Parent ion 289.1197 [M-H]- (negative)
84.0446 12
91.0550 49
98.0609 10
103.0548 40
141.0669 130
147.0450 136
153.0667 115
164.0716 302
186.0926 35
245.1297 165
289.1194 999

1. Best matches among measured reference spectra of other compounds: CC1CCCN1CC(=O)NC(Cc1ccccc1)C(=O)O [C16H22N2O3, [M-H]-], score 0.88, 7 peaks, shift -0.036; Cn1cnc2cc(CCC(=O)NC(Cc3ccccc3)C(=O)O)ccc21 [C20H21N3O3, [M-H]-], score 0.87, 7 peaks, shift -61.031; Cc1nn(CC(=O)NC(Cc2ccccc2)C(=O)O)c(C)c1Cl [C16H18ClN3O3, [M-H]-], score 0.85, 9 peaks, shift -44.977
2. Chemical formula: C15H18N2O4
3. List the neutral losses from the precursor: CO2 (carbon dioxide) to 245.1297
4. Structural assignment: O=C(CN1CCCC1=O)NC(Cc1ccccc1)C(=O)O
5. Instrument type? Bruker timsTOF Pro 2
6. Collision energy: stepped 20/40/60 eV
7. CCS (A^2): 233.8
